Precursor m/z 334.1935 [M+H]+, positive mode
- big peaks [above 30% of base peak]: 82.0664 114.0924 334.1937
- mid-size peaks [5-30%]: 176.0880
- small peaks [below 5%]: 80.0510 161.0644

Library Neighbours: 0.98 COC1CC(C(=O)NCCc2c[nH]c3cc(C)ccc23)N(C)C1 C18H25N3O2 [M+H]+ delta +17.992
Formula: C18H24FN3O2
Smiles: C(CNC(=O)C1CC(OC)CN1C)c1cn(C)c2cc(F)ccc12
Instrument: Bruker timsTOF Pro 2
Collision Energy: 20/40/60 eV combined
Ccs: 175.8
